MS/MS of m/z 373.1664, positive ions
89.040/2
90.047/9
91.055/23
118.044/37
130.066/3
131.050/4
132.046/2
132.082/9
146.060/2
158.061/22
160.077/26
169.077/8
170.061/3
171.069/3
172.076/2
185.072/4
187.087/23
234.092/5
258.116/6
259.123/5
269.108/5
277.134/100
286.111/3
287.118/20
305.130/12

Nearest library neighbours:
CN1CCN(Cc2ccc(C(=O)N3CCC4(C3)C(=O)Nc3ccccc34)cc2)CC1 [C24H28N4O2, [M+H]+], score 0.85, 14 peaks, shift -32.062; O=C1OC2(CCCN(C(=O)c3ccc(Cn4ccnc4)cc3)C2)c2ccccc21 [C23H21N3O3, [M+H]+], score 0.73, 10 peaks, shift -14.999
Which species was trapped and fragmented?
[M+H]+
Possible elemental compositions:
C15H20N10S (-0.5 ppm), C22H20N4O2 (+1.3 ppm), C16H24F4O5 (+8.4 ppm); 84 CHNOPSFCl formulas within 10 ppm
Neutral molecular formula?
C22H20N4O2
Any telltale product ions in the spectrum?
91.055 = benzyl/tropylium
Structure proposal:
O=C(c1ccc(Cn2ccnc2)cc1)N1CCC2(C1)C(=O)Nc1ccccc12
Instrument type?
Bruker timsTOF Pro 2
Energy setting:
40 eV
CCS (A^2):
203.8
